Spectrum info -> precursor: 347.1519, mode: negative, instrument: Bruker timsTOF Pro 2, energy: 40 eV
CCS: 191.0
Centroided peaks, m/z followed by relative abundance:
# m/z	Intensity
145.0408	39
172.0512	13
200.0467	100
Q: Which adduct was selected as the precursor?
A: [M-H]-
Q: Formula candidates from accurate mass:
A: C9H25FN6O5S (+0.2 ppm), C12H22ClFN8O (+0.8 ppm), C20H20N4O2 (+1.6 ppm), C14H28ClF3N2S (-6.3 ppm); 63 CHNOPSFCl formulas within 10 ppm
Q: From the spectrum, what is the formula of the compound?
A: C20H20N4O2
Q: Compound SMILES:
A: O=C(NCc1nc2ccccc2c(=O)[nH]1)N1CCC(c2ccccc2)C1
